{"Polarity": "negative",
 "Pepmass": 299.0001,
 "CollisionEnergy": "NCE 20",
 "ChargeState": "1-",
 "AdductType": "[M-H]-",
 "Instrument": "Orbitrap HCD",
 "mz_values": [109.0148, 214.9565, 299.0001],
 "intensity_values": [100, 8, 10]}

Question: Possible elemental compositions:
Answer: C10H8F4O4S (-1.9 ppm), C11H4N6O3S (+2.7 ppm), C10H9ClN4O3S (-3.4 ppm), C8H8ClF3N4OS (+4.8 ppm); 35 CHNOPSFCl formulas within 5 ppm
Question: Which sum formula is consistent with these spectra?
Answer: C10H9ClN4O3S
Question: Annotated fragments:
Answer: 214.9565 C8H4ClO3S-
Question: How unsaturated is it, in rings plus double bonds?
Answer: 8
Question: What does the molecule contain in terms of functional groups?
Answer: amide, sulfone, benzene ring, aryl chloride
Question: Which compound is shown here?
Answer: 2-[(4-chlorophenyl)sulfonyl]-N-(1H-1,2,4-triazol-3-yl)acetamide
Question: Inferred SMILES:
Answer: O=C(CS(=O)(=O)c1ccc(Cl)cc1)Nc1ncn[nH]1
